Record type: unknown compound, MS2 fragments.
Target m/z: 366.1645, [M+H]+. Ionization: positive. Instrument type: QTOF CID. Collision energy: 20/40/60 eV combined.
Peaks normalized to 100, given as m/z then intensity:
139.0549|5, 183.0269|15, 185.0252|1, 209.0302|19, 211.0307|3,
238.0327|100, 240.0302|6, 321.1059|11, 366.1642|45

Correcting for [M+H]+, the parent compound comes out at 366.1645 - 1.0073 = 365.1572 Da.
Of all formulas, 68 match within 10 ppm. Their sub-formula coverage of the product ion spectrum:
C15H22F3N3O4 +2.7 ppm, 92%
C21H23N3OS +2.8 ppm, 94%
C13H19N9O4 +3.4 ppm, 94%
C9H23F3N7O3P +5.5 ppm, 94%
Fragment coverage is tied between C21H23N3OS and C13H19N9O4; the assignment is C21H23N3OS (+2.8 ppm, RDBE 12).
Product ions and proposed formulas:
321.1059 C19H17N2OS+, loss of dimethylamine or ethylamine (C2H7N)
238.0327 C14H8NOS+, loss of C7H16N2
209.0302 C13H7NS+, loss of C8H17N2O
183.0269 C12H7S+, loss of C9H17N3O
Correct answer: CN(C)C1CCCN(C(=O)c2ccccc2Sc2ccccc2C#N)C1 with formula C21H23N3OS
